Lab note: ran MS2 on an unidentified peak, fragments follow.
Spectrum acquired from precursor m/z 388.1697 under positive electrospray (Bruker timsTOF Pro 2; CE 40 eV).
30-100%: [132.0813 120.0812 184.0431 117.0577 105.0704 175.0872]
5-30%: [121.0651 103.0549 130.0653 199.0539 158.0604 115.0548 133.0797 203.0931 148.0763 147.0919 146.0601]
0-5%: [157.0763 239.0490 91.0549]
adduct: [M+H]+
fragments: 184.0431 C8H10NO2S+; 132.0813 C9H10N+; 120.0812 C8H10N+; 117.0577 C8H7N+; 105.0704 C8H9+
formula: C20H25N3O3S
rdbe: 10
groups: sulfonamide, urea, benzene ring
smiles: Cc1cc(S(N)(=O)=O)ccc1CNC(=O)N1CC(C)(C)C1c1ccccc1
